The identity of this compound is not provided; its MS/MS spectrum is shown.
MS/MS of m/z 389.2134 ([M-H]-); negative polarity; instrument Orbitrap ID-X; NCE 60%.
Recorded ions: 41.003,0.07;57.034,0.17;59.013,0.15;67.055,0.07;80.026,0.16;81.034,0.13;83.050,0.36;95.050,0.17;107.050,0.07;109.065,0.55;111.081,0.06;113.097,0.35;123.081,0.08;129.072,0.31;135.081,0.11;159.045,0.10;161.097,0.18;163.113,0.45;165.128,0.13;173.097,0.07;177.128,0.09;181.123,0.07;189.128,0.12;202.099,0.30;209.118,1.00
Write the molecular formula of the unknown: C20H32F2O5. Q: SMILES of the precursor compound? CCCCC(F)(F)C1(O)CCC2C(CC(=O)C2CCCCCCC(=O)O)O1. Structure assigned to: Lubiprostone.
